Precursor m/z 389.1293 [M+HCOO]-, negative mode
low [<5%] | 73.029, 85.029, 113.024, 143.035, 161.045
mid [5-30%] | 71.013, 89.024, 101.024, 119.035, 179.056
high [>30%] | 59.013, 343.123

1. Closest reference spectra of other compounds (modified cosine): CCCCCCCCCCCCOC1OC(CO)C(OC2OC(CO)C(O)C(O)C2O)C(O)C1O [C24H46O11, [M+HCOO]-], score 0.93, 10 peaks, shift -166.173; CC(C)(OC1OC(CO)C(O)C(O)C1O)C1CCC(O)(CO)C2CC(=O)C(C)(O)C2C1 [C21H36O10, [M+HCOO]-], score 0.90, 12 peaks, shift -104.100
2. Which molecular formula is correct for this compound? C12H24O11
3. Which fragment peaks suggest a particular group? 113.024 = hexuronic-acid or hexose ring fragment, 59.013 = acetate or sugar cross-ring ion
4. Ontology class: Fatty acyl glycosides
5. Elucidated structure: OCC(O)C(O)C(OC1OC(CO)C(O)C(O)C1O)C(O)CO
6. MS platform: Orbitrap ID-X, MSn scans merged into one pseudo-MS2
7. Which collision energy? stepped or merged NCE 15/20/40/60
